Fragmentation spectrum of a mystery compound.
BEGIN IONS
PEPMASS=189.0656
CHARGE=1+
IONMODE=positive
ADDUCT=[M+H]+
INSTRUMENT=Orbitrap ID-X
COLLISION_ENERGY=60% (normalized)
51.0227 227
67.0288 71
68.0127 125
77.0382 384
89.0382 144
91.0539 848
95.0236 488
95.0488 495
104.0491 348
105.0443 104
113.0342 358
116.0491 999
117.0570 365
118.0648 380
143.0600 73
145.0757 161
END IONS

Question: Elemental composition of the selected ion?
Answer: C10H9N2O2+
Question: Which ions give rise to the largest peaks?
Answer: 113.0342 C4H5N2O2+, 95.0236 C4H3N2O+, 77.0382 C6H5+
Question: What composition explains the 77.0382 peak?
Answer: C6H5+
Question: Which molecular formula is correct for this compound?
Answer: C10H8N2O2
Question: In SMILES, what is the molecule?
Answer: c1ncc(C(=O)O)n1-c1ccccc1
Question: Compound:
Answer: 1-phenyl-1H-imidazole-5-carboxylic acid
